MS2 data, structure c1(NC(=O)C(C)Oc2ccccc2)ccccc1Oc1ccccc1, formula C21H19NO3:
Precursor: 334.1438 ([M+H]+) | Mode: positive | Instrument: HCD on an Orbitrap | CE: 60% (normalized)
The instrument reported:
(77.038, 92) C6H5+
(81.033, 135)
(91.054, 277) C7H7+
(93.057, 270) C6H7N+
(93.069, 741) C7H9+
(95.049, 714) C6H7O+
(103.054, 129) C8H7+
(105.069, 116) C8H9+
(108.020, 112)
(108.044, 128) C6H6NO+
(109.052, 76) C6H7NO+
(115.054, 61) C9H7+
(118.064, 95) C8H8N+
(119.072, 285) C8H9N+
(121.064, 1000) C8H9O+
(147.067, 76) C9H9NO+
(147.080, 60)
(216.093, 111)
